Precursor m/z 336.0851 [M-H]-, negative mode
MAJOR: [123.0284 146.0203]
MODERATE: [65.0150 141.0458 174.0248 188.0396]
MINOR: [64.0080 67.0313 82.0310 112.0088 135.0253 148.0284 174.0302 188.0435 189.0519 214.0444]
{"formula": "C15H19N3O2S2", "fragments": "174.0248 C9H6N2S-; 112.0088 C4H4N2S-; 65.0150 C3HN2-", "rdbe": "8", "smiles": "Cc1nc(NC(=O)NC(C)CS(C)=O)sc1-c1ccccc1", "name": "3-(1-methanesulfinylpropan-2-yl)-1-(4-methyl-5-phenyl-1,3-thiazol-2-yl)urea", "instrument": "Bruker timsTOF Pro 2", "collision_energy": "60 eV", "ccs": "185.4"}
